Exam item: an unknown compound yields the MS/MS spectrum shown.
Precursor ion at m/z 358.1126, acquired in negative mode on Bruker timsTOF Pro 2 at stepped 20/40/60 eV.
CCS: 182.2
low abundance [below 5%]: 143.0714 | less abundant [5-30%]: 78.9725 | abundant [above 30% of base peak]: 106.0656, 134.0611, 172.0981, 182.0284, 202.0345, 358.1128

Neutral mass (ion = [M-H]-): 358.1126 + 1.0073 = 359.1199 Da.
Formula: C16H22FNO5S, -1.1 ppm, RDBE 6 (one of 84 candidates at 10 ppm).
Product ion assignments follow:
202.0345 C8H9FNO2S-, loss of C8H12O3
182.0284 C8H8NO2S-, loss of C8H13FO3
172.0981 C8H14NO3-, loss of C8H7FO2S
143.0714 C7H11O3-, loss of C9H10FNO2S
134.0611 C8H8NO-, loss of C8H13FO4S
106.0656 C7H8N-, loss of C9H13FO5S
78.9725 HNO2S-, loss of C16H20FO3
Substructure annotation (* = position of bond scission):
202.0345 *NS(=O)(=O)Cc1ccc(C)cc1F
182.0284 *NS(=O)(=O)Cc1ccc(C)cc1*
172.0981 *NCC(C(=O)O)C1CCOCC1
143.0714 *C(C(=O)O)C1CCOCC1
Final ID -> Cc1ccc(CS(=O)(=O)NCC(C(=O)O)C2CCOCC2)c(F)c1 | C16H22FNO5S
